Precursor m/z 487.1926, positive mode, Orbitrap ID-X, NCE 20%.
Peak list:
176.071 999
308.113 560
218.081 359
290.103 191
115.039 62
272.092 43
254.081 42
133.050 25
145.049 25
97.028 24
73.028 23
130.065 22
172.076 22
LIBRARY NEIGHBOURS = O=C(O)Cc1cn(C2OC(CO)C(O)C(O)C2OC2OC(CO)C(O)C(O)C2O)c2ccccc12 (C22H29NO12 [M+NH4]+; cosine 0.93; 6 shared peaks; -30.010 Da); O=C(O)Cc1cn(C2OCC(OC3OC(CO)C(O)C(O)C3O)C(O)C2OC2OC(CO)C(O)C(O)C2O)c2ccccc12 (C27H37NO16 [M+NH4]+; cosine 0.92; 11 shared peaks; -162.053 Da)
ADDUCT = [M+NH4]+
FORMULA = C21H27NO11
SMILES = O=C(O)Cc1cn(C2OCC(O)C(O)C2OC2OC(CO)C(O)C(O)C2O)c2ccccc12
